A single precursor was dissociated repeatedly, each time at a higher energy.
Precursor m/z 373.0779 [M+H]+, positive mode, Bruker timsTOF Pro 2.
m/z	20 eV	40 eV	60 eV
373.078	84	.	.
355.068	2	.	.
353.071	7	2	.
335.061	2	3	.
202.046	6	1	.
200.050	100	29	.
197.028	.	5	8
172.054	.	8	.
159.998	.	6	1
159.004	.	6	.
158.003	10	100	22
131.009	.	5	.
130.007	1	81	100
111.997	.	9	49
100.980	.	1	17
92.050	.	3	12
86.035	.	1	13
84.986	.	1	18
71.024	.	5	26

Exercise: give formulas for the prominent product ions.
130.007 C3H4N3OS+, 111.997 C3H2N3S+, 100.980 C2HN2OS+, 92.050 C6H6N+, 86.035 C2H4N3O+
MolecularFormula:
C14H14F2N4O4S
Can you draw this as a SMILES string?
CCCn1c(O)nnc1SCC(=O)Nc1ccc2c(c1)OC(F)(F)O2
